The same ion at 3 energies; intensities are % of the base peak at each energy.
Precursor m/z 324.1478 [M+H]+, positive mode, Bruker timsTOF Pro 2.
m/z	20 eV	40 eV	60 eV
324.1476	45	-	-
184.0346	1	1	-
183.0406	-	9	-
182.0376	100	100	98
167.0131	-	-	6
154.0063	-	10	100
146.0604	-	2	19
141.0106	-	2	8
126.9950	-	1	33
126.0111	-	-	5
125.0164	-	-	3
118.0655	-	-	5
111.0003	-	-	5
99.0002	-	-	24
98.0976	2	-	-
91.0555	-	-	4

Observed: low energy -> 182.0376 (C9H9ClNO+) base peak; high energy -> 154.0063 (C7H5ClNO+) base peak.
formula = C16H22ClN3O2
name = 1-(4-amino-2-methylpiperidin-1-yl)-2-(6-chloro-3,4-dihydro-2H-1,4-benzoxazin-4-yl)ethan-1-one
smiles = CC1CC(N)CCN1C(=O)CN1CCOc2ccc(Cl)cc21
